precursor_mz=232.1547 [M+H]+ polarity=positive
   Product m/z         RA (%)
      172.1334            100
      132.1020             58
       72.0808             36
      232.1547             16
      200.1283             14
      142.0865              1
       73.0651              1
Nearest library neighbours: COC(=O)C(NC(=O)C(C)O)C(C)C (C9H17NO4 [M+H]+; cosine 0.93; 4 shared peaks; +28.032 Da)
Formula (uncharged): C11H21NO4
Peak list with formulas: 200.1283 C10H18NO3+, 172.1334 C9H18NO2+, 132.1020 C6H14NO2+, 72.0808 C4H10N+
Annotation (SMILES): COC(=O)C(NC(=O)C(O)C(C)C)C(C)C
Instrument: Orbitrap ID-X
Collision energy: NCE 15%
